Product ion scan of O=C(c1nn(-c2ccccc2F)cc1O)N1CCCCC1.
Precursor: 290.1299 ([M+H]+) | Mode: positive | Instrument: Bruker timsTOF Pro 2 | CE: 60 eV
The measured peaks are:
major: 95.0302 [C6H4F+] 122.0408. moderate: 75.0241 86.0975 [C5H12N+] 102.0346 123.0397 150.0356 205.0415 [C10H6FN2O2+].
Ion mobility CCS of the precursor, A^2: 165.1
